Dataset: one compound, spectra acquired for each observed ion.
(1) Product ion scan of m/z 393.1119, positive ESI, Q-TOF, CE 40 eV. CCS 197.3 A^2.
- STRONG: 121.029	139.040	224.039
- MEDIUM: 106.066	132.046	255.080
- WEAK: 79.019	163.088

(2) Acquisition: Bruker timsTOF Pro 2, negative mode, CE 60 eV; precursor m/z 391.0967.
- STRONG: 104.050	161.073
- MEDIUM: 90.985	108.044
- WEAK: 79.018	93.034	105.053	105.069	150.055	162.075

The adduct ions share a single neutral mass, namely 392.1046 from 393.1119 as [M+H]+; 392.1040 from 391.0967 as [M-H]-.
1. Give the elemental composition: C18H20N2O6S
2. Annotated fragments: from the [M+H]+ precursor, 255.080 C11H15N2O3S+; 224.039 C10H10NO3S+; 139.040 C7H7O3+; 132.046 C8H6NO+; 121.029 C7H5O2+
3. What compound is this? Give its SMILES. c1(C(=O)O)cc(CN(C)C(=O)c2ccc(N3CCCS3(=O)=O)cc2)oc1C
